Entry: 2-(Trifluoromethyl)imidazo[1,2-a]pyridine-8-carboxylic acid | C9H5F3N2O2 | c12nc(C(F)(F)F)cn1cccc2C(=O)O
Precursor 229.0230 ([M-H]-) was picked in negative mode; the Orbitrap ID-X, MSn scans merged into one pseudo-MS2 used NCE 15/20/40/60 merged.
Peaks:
50.0034: 3
88.0003: 35
91.0300: 38
98.0035: 4 = C7N-
145.0205: 6 = C8H2FN2-
165.0266: 6 = C8H3F2N2-
185.0327: 100 = C8H4F3N2-
